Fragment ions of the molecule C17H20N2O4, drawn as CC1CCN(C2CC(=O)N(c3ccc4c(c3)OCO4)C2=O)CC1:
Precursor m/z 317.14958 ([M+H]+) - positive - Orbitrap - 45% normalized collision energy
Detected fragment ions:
110.09591 68
126.12725 999
134.02322 722
138.09093 147
152.10671 738
164.03404 850
190.07752 63
232.08841 82
289.15643 211
317.14700 45
